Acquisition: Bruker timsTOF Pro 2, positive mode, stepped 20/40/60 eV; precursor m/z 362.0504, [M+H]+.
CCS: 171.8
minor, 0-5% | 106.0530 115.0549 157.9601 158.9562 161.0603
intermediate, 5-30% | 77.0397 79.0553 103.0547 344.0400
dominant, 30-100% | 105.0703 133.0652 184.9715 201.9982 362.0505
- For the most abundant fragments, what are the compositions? 201.9982 C6H9BrN3+; 184.9715 C6H6BrN2+; 105.0703 C8H9+
- Assign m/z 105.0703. C8H9+
- Proposed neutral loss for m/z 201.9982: C10H8O2
- Formula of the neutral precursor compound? C16H16BrN3O2
- Double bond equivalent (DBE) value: 10
- Canonical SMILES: C1(C(=O)NC(C)c2ncc(Br)cn2)COc2ccccc2C1
